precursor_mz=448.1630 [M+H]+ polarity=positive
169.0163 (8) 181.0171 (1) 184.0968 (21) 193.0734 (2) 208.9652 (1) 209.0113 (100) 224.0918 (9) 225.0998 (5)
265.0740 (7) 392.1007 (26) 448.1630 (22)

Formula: C22H26ClN3O5
Fragments: 392.1007 C18H19ClN3O5+, 209.0113 C9H6ClN2O2+, 184.0968 C9H14NO3+
Smiles: c1(NC(=O)Cn2c3ccc(Cl)cc3c(=O)n2C(C)(C)C)cc(OC)c(OC)c(OC)c1
Instrument: Orbitrap ID-X
Collision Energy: NCE 20%
